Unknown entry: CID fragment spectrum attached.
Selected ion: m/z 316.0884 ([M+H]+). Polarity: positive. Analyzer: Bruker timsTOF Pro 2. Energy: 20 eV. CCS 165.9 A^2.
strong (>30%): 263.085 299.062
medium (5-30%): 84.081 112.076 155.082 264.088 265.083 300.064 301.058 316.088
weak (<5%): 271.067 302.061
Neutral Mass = 315.0808
Precursor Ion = C13H19ClN3O2S+
Neutral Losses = H3N (ammonia) to 299.062; CH3NO (formamide (or NH3 + CO)) to 271.067
Diagnostic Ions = 84.081 = tetrahydropyridinium (piperidine type)
Formula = C13H18ClN3O2S
Groups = amide; urea; piperidine; thiophene; aryl chloride
Smiles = NC(=O)N1CCCC(C(=O)NCCc2ccc(Cl)s2)C1
